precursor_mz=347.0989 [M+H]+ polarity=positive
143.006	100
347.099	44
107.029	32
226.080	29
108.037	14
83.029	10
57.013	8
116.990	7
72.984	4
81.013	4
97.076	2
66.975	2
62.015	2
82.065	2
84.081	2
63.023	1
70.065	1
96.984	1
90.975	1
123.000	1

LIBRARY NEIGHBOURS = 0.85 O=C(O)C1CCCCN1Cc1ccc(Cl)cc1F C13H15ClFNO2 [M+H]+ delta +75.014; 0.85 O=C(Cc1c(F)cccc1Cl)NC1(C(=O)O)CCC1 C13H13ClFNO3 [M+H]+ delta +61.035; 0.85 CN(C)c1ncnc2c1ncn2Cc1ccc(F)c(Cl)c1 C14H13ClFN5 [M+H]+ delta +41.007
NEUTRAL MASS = 346.0918
FORMULA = C15H20ClFN2O2S
RDBE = 6
SMILES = C1CC1S(=O)(=O)NC1CCCN(Cc2c(F)cccc2Cl)C1
INSTRUMENT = Orbitrap ID-X, MSn scans merged into one pseudo-MS2
COLLISION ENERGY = merged NCE 20/40/45/60
